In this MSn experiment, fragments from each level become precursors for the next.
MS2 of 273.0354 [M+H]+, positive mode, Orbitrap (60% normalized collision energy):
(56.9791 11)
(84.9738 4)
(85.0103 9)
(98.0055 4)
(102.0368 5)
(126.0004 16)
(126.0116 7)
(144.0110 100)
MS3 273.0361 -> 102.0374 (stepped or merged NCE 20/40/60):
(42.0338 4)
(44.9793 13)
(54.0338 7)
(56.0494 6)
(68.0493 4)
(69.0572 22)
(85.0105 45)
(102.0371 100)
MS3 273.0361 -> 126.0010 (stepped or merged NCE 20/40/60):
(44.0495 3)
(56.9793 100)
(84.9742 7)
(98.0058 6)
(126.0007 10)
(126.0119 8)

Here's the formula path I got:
C10H13N2O3S2+ -(C6H5NO3S)-> C4H8NS+
C10H13N2O3S2+ -(C5H9NO2S)-> C5H4NOS+
{"formula": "C10H12N2O3S2", "smiles": "Cc1nc(C(=O)NC2(C(=O)O)CCSC2)cs1"}
